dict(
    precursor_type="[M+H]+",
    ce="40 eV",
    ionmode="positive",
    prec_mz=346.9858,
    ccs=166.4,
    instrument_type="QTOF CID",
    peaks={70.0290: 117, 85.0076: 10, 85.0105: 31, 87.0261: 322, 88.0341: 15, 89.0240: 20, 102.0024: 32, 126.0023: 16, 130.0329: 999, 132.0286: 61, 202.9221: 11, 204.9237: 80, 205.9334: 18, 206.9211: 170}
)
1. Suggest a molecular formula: C12H12BrFN2O2S
2. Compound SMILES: O=C(Nc1cc(Br)ccc1F)C(=O)N1CCSCC1
